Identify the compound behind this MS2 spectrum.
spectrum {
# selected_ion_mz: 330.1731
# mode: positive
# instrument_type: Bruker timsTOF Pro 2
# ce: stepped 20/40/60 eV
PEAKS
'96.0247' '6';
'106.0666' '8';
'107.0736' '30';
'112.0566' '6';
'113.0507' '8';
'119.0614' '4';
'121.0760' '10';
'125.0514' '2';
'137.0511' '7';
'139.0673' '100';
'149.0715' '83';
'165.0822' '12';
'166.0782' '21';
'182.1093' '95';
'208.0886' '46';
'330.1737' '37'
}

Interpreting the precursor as [M+H]+ gives M = 330.1731 - 1.0073, i.e. 329.1658 Da.
formula_candidates=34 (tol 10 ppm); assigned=C17H20FN5O; error=+1.9 ppm; rdbe=10
Peak-by-peak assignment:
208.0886 C10H11FN3O+, loss of C7H10N2
182.1093 C9H13FN3+, loss of C8H8N2O
166.0782 C8H9FN3+, loss of C9H12N2O
165.0822 C9H10FN2+, loss of C8H11N3O
149.0715 C8H9N2O+, loss of C9H12FN3
139.0673 C7H8FN2+, loss of C10H13N3O
121.0760 C7H9N2+, loss of C10H12FN3O
Compound: Cc1cnccc1CNC(=O)N1CCN(c2ncccc2F)CC1; Formula: C17H20FN5O
